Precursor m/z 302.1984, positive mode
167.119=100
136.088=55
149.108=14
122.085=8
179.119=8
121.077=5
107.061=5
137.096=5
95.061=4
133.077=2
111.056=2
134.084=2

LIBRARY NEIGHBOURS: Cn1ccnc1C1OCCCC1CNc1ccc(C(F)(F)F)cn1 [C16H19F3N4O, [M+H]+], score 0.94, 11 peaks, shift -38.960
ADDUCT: [M+H]+
NEUTRAL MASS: 301.1903
FORMULA: C16H23N5O
PRECURSOR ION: C16H24N5O+
FRAGMENTS: 179.119 C10H15N2O+, 167.119 C9H15N2O+, 149.108 C9H13N2+, 136.088 C7H10N3+, 122.085 C7H10N2+, 121.077 C7H9N2+, 107.061 C6H7N2+, 95.061 C5H7N2+
SMILES: Cc1cnc(NCC2CCCOC2c2nccn2C)nc1C
INSTRUMENT: Bruker timsTOF Pro 2
COLLISION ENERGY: 40 eV
CCS: 170.8
